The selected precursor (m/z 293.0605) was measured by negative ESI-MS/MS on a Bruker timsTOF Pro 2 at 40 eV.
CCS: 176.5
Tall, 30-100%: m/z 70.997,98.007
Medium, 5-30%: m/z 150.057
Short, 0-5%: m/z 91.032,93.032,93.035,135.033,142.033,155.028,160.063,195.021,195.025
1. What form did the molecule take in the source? [M-H]-
2. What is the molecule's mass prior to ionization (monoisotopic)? 294.0674
3. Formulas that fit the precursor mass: C21H10O2 (-1.0 ppm), C13H14N2O4S (+1.2 ppm), C11H16F2N2OS2 (+1.9 ppm), C11H16FO6P (+3.1 ppm); 58 CHNOPSFCl formulas within 10 ppm
4. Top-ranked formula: C13H14N2O4S
5. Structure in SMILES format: Cc1oc(CN(C)C(=O)c2scnc2C)cc1C(=O)O
